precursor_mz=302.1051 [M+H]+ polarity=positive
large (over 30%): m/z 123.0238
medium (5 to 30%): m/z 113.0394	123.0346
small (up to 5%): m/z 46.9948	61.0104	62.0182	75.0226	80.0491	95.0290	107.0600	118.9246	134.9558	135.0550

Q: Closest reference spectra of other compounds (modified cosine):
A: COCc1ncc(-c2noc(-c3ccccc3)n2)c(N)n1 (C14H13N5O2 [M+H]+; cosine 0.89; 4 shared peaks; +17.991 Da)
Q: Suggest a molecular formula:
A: C14H12FN5O2
Q: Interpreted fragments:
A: 123.0238 C7H4FO+
Q: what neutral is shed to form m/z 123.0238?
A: C7H9N5O
Q: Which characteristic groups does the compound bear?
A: amide; benzene ring; pyrimidine; aryl fluoride
Q: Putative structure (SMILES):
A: c1ccc(C(=O)Nc2nc3nc(C)c(C)c(=O)n3[nH]2)c(F)c1
Q: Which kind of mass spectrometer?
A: Orbitrap ID-X
Q: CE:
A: NCE 60%
